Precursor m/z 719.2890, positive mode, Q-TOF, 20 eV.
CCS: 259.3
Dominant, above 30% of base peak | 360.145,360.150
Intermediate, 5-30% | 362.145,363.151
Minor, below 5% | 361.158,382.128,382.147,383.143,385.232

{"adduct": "[2M+H]+", "formula": "C17H21N5O2S"}
